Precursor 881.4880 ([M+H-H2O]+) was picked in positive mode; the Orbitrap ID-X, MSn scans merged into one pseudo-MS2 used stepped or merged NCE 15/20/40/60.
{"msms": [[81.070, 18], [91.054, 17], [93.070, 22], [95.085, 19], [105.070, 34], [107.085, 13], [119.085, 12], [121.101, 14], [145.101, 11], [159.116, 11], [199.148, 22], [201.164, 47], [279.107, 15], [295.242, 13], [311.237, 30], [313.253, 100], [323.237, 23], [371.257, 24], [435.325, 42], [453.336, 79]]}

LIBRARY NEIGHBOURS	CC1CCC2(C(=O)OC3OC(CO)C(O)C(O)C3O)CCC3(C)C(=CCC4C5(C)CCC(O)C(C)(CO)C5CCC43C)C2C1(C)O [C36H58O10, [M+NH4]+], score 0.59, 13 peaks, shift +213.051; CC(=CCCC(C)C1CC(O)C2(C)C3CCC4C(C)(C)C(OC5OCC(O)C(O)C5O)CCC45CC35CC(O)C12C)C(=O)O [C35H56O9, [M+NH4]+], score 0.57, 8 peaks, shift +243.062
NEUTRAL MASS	898.4926
FORMULA	C46H74O17
RDBE	10
CLASS	Lipids and lipid-like molecules / Steroids and steroid derivatives
GROUPS	aldehyde; alcohol; glycoside; steroid-type tetracycle
SMILES	CC(C)=CC1CC(O)(C2CCC3(C)C2CCC2C4(C=O)CCC(OC5OCC(O)C(OC6OCC(O)C(O)C6O)C5OC5OC(C)C(O)C(O)C5O)C(C)(C)C4CCC23C)C(O)O1
NAME	Gypenoside A
